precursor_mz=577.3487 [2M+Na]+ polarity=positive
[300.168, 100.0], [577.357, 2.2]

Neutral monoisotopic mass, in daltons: 277.1790
Anyone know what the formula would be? C15H23N3O2
Instrument: Bruker timsTOF Pro 2
CE: 20 eV
CCS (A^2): 246.4
